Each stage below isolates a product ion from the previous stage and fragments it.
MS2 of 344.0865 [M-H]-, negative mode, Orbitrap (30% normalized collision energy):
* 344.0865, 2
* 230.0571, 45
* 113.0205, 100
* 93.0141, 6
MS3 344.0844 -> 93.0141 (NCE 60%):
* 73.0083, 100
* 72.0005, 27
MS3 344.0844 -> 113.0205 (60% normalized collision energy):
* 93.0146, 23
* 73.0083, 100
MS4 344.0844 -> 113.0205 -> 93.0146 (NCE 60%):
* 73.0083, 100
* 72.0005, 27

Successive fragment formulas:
C17H12F2N3O3- -(C11H10FN3O3)-> C6H2F-
C17H12F2N3O3- -(C11H9N3O3)-> C6H3F2- -(FH)-> C6H2F-
1. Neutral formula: C17H13F2N3O3
2. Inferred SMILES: CCOC(=O)c1cnn2ccc(NC(=O)c3c(F)cccc3F)cc12
